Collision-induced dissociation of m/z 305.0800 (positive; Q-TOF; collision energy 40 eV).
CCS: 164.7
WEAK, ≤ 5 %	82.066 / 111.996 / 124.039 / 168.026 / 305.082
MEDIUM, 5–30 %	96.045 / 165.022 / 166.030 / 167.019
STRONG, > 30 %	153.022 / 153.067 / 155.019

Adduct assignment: [M+H]+. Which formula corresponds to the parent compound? C14H13ClN4O2. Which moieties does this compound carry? imide; tertiary amine; pyridine; pyrrolidine; imidazole; aryl chloride. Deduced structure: O=C1NC(=O)C2CN(Cc3cnc4ccc(Cl)cn34)CC12. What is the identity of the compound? (3aR,6aS)-5-({6-chloroimidazo[1,2-a]pyridin-3-yl}methyl)-octahydropyrrolo[3,4-c]pyrrole-1,3-dione.
